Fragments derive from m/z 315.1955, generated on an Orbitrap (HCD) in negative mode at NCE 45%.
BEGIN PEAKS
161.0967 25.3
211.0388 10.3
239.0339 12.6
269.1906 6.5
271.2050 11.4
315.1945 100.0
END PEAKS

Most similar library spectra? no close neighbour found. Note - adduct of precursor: [M-H]-. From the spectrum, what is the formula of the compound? C20H28O3. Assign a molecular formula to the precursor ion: C20H27O3-. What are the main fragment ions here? 271.2050 C19H27O-, 269.1906 C19H25O-, 161.0967 C11H13O-. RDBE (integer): 7. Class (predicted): Diterpenoids. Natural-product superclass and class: Terpenoids > Diterpenoids. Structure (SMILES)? CC(C)C1=CC2=CCC3C(C)(C(=O)O)CCCC3(C)C2CC1=O.
